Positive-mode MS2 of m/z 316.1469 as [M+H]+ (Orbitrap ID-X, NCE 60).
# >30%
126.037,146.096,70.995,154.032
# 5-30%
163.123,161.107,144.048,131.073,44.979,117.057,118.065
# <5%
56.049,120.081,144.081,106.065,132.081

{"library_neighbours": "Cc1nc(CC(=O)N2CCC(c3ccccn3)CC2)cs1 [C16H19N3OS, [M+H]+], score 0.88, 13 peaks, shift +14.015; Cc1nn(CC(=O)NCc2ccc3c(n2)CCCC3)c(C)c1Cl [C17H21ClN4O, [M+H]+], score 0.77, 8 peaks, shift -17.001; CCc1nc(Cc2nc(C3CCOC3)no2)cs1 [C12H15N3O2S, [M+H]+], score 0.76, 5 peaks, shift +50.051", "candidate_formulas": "C12H21F4N3S (+1.2 ppm), C10H18FN9S (+2.0 ppm), C18H22NO2P (+2.6 ppm), C17H21N3OS (-2.9 ppm); 18 CHNOPSFCl formulas within 5 ppm", "formula": "C17H21N3OS", "precursor_ion": "C17H22N3OS+", "smiles": "C(=O)(Cc1csc(CC)n1)N1CCC(c2ccccn2)CC1"}
